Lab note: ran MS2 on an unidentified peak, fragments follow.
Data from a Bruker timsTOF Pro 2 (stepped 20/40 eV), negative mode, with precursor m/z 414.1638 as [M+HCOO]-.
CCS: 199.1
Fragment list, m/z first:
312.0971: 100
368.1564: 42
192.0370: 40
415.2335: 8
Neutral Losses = CH2O2 (formic acid from the adduct) to 368.1564
Formula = C18H22F3N3O2
Rdbe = 8
Groups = amide, benzene ring, pyrazole, trifluoromethyl
Smiles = Cc1ccc(CNC(=O)c2cnn(CC(F)(F)F)c2)c(OC(C)(C)C)c1
